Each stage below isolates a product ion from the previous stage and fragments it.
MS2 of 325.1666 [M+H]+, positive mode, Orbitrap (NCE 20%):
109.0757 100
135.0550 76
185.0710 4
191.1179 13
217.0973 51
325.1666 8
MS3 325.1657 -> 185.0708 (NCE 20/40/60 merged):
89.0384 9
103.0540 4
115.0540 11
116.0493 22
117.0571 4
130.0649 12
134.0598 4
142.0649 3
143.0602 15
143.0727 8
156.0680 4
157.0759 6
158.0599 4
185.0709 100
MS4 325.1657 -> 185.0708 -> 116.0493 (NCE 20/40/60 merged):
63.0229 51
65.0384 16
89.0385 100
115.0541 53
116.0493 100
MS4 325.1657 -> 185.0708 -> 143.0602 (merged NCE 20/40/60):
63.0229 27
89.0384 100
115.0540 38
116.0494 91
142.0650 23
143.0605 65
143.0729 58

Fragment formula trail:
C18H21N4O2+ -(C7H12N2O)-> C11H9N2O+ -(C3H3NO)-> C8H6N+
C18H21N4O2+ -(C7H12N2O)-> C11H9N2O+ -(C2H2O)-> C9H7N2+
What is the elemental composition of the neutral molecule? C18H20N4O2
Structure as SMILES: COCCn1cc(NC(=O)NCc2ccccn2)c2ccccc21
